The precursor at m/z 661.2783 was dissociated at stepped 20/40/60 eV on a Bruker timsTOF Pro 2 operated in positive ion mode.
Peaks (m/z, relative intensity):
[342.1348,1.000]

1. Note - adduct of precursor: [2M+Na]+
2. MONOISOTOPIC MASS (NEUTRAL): 319.1445
3. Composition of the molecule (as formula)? C15H18FN5O2
4. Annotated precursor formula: C30H36F2N10NaO4+
